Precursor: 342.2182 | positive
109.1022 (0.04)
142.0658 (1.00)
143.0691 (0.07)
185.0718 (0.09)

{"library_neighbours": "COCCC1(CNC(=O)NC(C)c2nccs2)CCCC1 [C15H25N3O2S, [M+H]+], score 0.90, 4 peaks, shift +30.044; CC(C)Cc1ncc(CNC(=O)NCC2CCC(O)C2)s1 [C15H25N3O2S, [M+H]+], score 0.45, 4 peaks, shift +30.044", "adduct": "[M+H]+", "neutral_mass": "341.2103", "formula": "C20H27N3O2", "precursor_ion": "C20H28N3O2+", "fragments": "185.0718 C11H9N2O+; 142.0658 C10H8N+; 109.1022 C8H13+", "smiles": "COCCC1(CNC(=O)NCc2cccc3cccnc23)CCCC1", "instrument": "Bruker timsTOF Pro 2", "collision_energy": "40 eV", "ccs": "184.3"}
